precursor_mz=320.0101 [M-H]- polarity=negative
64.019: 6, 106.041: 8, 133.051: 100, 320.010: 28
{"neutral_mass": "321.0184", "candidate_formulas": "C10H5FN7O3P (-0.5 ppm), C9H14Cl2FNO6 (-2.6 ppm), C13H9Cl2N5O (-3.2 ppm), C9H9FN3O7P (+3.6 ppm); 41 CHNOPSFCl formulas within 5 ppm", "formula": "C13H9Cl2N5O", "fragments": "133.051 C6H5N4-", "groups": "amide; benzene ring; aryl chloride", "smiles": "Cc1nnc2ccc(C(=O)Nc3cccc(Cl)c3Cl)nn12", "instrument": "Orbitrap ID-X", "collision_energy": "merged NCE 20/30/60"}
